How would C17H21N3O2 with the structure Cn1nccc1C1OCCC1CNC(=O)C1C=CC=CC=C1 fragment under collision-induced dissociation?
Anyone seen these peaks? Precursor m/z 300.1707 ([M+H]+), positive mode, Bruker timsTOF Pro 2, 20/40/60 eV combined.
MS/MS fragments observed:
strong (>30%): 153.103 91.054 165.103
medium (5-30%): 119.049 300.172 123.092 135.092 122.084 95.061 83.049 106.066 94.065 121.076 105.070 119.061
weak (<5%): 147.093
